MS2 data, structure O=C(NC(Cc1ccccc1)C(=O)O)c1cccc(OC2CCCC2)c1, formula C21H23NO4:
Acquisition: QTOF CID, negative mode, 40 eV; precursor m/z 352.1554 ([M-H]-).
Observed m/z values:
#1 91.055 , 100
#2 204.103 , 43
#3 161.097 , 36
#4 238.087 , 34
#5 92.027 , 27
#6 308.165 , 25
#7 103.055 , 23
#8 148.040 , 20
#9 118.030 , 12
#10 147.031 , 12
#11 240.103 , 12
#12 147.045 , 9
Ion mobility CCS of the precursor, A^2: 190.5
